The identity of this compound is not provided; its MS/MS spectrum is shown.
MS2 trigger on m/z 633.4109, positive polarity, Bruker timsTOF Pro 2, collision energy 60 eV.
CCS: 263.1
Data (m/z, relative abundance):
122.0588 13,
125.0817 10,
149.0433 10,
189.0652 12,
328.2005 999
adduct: [2M+Na]+
formula: C17H27N3O2
smiles: c1(C)noc(C)c1CCNC(=O)NC1CC1C1CCCCC1
